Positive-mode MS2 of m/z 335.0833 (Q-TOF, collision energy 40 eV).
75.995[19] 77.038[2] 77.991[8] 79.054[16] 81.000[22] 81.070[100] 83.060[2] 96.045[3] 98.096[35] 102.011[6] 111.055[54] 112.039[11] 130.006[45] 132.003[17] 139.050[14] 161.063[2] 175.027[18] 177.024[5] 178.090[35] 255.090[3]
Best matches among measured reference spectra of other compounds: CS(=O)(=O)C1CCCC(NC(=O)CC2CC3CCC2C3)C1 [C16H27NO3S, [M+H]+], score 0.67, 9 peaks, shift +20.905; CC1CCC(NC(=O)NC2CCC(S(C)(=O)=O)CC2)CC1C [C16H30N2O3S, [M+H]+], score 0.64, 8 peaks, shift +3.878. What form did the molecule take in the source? [M+H]+. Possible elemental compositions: C13H19ClN2O4S (+1.8 ppm), C11H18N4O4S2 (-2.8 ppm), C9H17F2N2O7P (+5.6 ppm), C13H16ClFN2O5 (+8.5 ppm); 102 CHNOPSFCl formulas within 10 ppm. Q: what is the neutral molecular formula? C13H19ClN2O4S. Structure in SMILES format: S(C)(=O)(=O)C1CCCC(NC(=O)Cc2c(C)noc2Cl)C1.
